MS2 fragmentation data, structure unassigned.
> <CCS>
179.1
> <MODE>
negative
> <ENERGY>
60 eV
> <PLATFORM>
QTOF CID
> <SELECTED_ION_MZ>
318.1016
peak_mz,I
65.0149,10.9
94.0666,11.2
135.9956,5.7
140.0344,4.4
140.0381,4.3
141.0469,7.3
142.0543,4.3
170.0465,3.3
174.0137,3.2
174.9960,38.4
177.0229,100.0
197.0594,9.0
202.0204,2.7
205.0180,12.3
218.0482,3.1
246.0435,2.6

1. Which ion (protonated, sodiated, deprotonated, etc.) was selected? [M-H]-
2. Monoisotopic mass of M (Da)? 319.1088
3. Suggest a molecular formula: C16H18ClN3O2
4. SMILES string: CN(CC1(CO)CC1)C(=O)c1cc(-c2ccc(Cl)cc2)n[nH]1
